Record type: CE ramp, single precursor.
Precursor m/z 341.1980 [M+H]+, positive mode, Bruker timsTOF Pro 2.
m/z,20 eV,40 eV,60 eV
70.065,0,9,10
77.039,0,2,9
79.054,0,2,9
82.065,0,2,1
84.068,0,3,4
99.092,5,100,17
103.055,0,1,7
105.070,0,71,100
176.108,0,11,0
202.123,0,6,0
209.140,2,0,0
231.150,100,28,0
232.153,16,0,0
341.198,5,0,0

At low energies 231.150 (C14H19N2O+) dominates the spectrum; 105.070 (C8H9+) does so at high energies.
Assigned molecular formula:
C19H24N4O2
SMILES:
Cc1ccccc1CC(=O)N1CCN(Cc2nc(C3CC3)no2)CC1
Chemical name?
1-{4-[(3-cyclopropyl-1,2,4-oxadiazol-5-yl)methyl]piperazin-1-yl}-2-(2-methylphenyl)ethan-1-one
